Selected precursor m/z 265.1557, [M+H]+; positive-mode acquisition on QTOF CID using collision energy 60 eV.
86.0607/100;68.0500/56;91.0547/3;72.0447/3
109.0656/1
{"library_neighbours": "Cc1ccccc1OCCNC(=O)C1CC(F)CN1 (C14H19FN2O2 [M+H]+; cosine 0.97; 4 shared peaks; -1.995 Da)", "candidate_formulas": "C7H20N8OS (+1.3 ppm), C14H20N2O3 (+3.9 ppm), C12H22F2N2S (+4.7 ppm), C14H20F4 (-6.4 ppm); 13 CHNOPSFCl formulas within 10 ppm", "formula": "C14H20N2O3", "fragments": "91.0547 C7H7+, 86.0607 C4H8NO+, 68.0500 C4H6N+", "groups": "amide; alcohol; secondary amine; benzene ring; pyrrolidine", "smiles": "C1(O)CNC(C(=O)NCCOc2cccc(C)c2)C1"}
